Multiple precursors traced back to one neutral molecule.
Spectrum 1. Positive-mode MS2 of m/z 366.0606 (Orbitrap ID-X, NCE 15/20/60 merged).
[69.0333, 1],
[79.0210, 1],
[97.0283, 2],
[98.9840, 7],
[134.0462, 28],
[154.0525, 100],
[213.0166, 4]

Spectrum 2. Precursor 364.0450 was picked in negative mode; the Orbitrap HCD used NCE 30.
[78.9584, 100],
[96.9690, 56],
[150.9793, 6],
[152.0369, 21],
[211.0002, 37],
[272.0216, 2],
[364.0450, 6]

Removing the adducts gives 365.0533 from 366.0606 as [M+H]+, 365.0523 from 364.0450 as [M-H]-.
Formula	C10H13FN5O7P
Fragments	from the [M+H]+ precursor, 154.0525 C5H5FN5+; 134.0462 C5H4N5+; 98.9840 H4O4P+
Class	Nucleosides, nucleotides, and analogues > Purine nucleotides > Purine ribonucleotides
Smiles	Nc1nc(F)nc2c1ncn2C1OC(COP(=O)(O)O)C(O)C1O
Name	fludarabine phosphate
